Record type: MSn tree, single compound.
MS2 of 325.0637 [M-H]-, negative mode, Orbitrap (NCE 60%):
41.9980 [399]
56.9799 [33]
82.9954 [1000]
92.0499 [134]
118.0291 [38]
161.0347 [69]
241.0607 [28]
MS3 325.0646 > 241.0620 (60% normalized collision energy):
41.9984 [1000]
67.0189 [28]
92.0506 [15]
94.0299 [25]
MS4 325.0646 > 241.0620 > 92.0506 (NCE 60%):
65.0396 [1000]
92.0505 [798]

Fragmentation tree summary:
C17H13N2O3S- -(C4H4S)-> C13H9N2O3- -(C7H3NO3)-> C6H6N-
Molecular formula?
C17H14N2O3S
SMILES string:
O=C(NCc1ccco1)c1cccc(NC(=O)c2cccs2)c1
